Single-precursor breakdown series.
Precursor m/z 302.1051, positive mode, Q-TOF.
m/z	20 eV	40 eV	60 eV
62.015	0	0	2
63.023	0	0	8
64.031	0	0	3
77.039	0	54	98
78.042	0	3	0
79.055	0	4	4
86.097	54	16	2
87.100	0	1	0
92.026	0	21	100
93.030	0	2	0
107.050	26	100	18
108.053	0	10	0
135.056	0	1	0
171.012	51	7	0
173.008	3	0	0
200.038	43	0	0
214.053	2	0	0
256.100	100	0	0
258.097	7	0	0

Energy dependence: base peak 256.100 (C12H18NO3S+) at low CE -> 92.026 (C6H4O+) at high CE.
Determine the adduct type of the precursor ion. [M+H]+. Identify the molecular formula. C13H19NO5S. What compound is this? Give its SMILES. COc1cccc(S(=O)(=O)N(CC(=O)O)CC(C)C)c1.
